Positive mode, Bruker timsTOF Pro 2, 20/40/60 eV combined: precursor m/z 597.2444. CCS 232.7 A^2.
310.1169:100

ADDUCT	[2M+Na]+
FORMULA	C15H17N3O3
